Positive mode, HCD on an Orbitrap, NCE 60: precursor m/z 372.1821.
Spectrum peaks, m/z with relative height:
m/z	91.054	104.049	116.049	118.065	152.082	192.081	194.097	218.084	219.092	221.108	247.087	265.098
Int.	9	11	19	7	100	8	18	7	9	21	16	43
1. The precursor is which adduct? [M+H]+
2. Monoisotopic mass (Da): 371.1746
3. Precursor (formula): C22H22N5O+
4. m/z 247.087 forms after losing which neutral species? C6H11N3
5. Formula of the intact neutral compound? C22H21N5O
6. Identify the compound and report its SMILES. c1(NC(=O)c2cc(-c3ccccc3)n(-c3ccccc3)n2)c(CC)ncn1C
